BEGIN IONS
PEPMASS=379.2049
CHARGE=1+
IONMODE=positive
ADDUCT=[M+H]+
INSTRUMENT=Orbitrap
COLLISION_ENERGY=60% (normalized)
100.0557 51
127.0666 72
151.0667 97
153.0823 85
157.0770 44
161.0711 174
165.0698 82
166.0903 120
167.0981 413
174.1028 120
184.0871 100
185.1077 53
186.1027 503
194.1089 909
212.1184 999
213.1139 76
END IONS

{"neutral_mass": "378.1968", "precursor_ion": "C21H24FN6+", "fragments": "212.1184 C13H14N3+; 194.1089 C10H13FN3+; 186.1027 C11H12N3+; 184.0871 C11H10N3+; 174.1028 C10H12N3+; 166.0903 C9H11FN2+; 153.0823 C8H10FN2+; 151.0667 C8H8FN2+", "formula": "C21H23FN6", "rdbe": "13", "groups": "aniline nitrogen, nitrile, pyridine, piperazine, pyrimidine, aryl fluoride", "smiles": "Cc1nc(C2CC2)nc(N2CCN(c3nc4c(cc3C#N)CCC4)CC2)c1F"}
